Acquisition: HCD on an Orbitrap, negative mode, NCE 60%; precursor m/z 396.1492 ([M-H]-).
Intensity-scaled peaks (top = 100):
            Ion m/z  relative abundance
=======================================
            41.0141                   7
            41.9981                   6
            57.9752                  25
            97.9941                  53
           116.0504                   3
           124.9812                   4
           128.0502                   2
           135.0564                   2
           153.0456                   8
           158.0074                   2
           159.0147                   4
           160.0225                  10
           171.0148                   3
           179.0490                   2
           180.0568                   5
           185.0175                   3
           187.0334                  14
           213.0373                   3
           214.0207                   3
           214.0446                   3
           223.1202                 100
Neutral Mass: 397.1572
Formula: C20H23N5O2S
Diagnostic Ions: 41.9981 = cyanate
Smiles: c1cc(C#N)ccc1Cc1cnc(NC(=O)C2CCN(C(=O)N(C)C)CC2)s1
